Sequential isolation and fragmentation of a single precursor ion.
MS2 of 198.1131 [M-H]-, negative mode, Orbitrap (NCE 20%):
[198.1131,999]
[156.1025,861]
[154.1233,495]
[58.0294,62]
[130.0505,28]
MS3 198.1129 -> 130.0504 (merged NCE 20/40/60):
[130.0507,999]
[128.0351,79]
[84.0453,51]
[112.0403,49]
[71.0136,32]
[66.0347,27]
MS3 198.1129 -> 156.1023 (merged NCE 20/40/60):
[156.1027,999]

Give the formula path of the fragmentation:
C10H16NO3- -(C5H8)-> C5H8NO3-
C10H16NO3- -(C2H2O)-> C8H14NO2-
{"formula": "C10H17NO3", "class": "Organic acids and derivatives > Carboxylic acids and derivatives", "smiles": "C(=O)(O)C1(NC(C)=O)CCC(C)CC1"}
